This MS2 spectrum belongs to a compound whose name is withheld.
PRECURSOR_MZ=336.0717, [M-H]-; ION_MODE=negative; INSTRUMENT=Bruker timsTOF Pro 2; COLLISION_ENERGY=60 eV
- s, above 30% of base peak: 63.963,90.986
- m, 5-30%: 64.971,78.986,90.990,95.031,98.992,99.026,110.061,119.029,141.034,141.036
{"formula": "C16H16FNO4S", "smiles": "O=C(NCC1CCS(=O)(=O)C1)c1ccc(-c2ccccc2F)o1"}
